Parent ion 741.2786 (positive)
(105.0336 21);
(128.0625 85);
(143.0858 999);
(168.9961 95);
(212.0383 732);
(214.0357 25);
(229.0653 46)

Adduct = [2M+H]+
Neutral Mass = 370.1351
Formula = C20H22N2O3S
Precursor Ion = C40H45N4O6S2+
Fragments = 229.0653 C17H9O+, 212.0383 C9H10NO3S+, 168.9961 C7H5O3S+, 143.0858 C11H11+, 128.0625 C10H8+
Diagnostic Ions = 105.0336 = benzoyl
Smiles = CN(C)S(=O)(=O)c1cccc(C(=O)NC2C3CCc4ccccc4C32)c1
Name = N-{1H,1aH,2H,3H,7bH-cyclopropa[a]naphthalen-1-yl}-3-(dimethylsulfamoyl)benzamide
Instrument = Bruker timsTOF Pro 2
Collision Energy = 60 eV
Ccs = 258.0
